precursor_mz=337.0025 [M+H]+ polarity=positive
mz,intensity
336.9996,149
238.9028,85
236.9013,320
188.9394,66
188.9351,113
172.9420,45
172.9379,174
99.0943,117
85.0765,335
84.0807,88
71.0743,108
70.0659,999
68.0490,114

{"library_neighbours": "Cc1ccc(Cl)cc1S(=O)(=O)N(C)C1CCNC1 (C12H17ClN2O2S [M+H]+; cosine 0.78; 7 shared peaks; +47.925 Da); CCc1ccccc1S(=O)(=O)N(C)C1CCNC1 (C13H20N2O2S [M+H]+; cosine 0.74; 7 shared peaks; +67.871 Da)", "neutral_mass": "335.9943", "formula": "C11H14BrFN2O2S", "precursor_ion": "C11H15BrFN2O2S+", "rdbe": "5", "smiles": "N(C)(C1CCNC1)S(=O)(=O)c1ccc(F)cc1Br", "instrument": "Bruker timsTOF Pro 2", "collision_energy": "40 eV", "ccs": "160.4"}
